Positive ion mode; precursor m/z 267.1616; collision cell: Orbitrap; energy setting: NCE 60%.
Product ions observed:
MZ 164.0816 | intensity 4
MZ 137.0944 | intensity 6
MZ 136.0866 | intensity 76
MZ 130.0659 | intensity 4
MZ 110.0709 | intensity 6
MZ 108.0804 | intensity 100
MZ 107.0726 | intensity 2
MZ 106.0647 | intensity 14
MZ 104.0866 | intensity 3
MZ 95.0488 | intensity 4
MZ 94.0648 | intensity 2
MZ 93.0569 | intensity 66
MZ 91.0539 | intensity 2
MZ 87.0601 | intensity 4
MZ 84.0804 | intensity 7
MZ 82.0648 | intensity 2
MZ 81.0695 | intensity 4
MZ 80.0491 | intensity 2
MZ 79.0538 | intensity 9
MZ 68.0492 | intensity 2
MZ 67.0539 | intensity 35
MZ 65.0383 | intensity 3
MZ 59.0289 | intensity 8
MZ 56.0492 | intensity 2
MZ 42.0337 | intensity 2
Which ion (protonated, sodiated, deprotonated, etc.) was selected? [M+H]+. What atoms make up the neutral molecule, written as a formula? C13H19FN4O. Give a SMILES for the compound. Cn1nnc2c1CC(C(=O)N1CCCC1CF)CC2.
